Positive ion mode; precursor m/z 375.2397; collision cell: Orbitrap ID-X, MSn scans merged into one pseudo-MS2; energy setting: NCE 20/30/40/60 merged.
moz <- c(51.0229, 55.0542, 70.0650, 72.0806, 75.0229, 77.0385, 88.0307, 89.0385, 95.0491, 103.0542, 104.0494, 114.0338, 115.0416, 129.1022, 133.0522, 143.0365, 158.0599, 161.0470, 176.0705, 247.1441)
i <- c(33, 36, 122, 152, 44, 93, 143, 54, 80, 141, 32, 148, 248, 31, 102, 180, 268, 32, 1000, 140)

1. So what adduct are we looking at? [M+H]+
2. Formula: C20H30N4O3
3. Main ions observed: 176.0705 C10H10NO2+; 158.0599 C10H8NO+; 143.0365 C9H5NO+; 115.0416 C8H5N+; 114.0338 C8H4N+; 103.0542 C8H7+; 88.0307 C7H4+; 72.0806 C4H10N+
4. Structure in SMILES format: CNC(=O)C1CCCN1C(=O)NCC(c1cccc(OC)c1)N1CCCC1
